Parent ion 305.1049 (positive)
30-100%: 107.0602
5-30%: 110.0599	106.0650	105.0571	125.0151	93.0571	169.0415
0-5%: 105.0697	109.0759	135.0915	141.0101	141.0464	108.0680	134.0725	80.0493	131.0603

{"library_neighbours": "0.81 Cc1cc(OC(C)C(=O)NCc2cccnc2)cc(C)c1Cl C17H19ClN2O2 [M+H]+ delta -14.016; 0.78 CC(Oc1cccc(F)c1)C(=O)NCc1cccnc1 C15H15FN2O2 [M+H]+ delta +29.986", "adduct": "[M+H]+", "candidate_formulas": "C16H17ClN2O2 (-0.8 ppm), C13H21Cl2F3 (+1.3 ppm), C11H17ClF4N2O (+3.5 ppm); 24 CHNOPSFCl formulas within 5 ppm", "formula": "C16H17ClN2O2", "groups": "amide, benzene ring, pyridine, aryl chloride", "smiles": "N(Cc1ccccn1)C(=O)C(C)Oc1ccc(Cl)cc1C", "instrument": "Orbitrap ID-X", "collision_energy": "NCE 60"}
